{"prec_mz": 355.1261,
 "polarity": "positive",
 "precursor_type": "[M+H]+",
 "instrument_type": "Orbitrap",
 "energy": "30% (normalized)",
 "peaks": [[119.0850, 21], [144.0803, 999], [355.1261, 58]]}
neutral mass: 354.1191
formula: C17H17F3N2O3
fragments: 144.0803 C10H10N+
smiles: Cc1cc2ccccc2n1CC(=O)N1CCC(C(=O)O)(C(F)(F)F)C1
name: 1-[2-(2-methyl-1H-indol-1-yl)acetyl]-3-(trifluoromethyl)pyrrolidine-3-carboxylic acid
